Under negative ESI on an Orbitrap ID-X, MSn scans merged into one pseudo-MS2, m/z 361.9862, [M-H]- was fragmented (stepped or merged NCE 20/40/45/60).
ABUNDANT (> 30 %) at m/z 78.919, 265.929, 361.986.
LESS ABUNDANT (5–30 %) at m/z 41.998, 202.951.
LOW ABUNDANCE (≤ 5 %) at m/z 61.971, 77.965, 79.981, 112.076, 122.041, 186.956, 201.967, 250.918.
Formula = C13H15BrFNO3S
Fragments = 265.929 C7H6BrFNO2S-; 112.076 C6H10NO-; 78.919 Br-; 41.998 CNO-
Diagnostic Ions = 78.919 = bromide; 41.998 = cyanate
Rdbe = 6
Groups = amide, sulfonamide, benzene ring, aryl fluoride, aryl bromide
Smiles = Cc1cc(S(=O)(=O)NC(=O)C2CC2(C)C)cc(Br)c1F
